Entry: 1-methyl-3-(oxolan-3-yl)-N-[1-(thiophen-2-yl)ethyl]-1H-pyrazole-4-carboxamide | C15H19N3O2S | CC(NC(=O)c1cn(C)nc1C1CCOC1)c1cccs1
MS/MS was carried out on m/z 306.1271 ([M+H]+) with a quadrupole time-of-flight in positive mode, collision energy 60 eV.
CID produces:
n|质荷比|相对强度
1|65.0387|46
2|67.0546|157
3|77.0387|347
4|78.0466|126
5|85.0103|42
6|92.0497|98
7|95.0599|69
8|106.0662|37
9|111.0265|1000
10|113.0226|35
11|118.0522|67
12|121.0763|20
13|123.0558|87
14|133.0766|93
15|151.0852|21
CCS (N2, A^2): 171.4
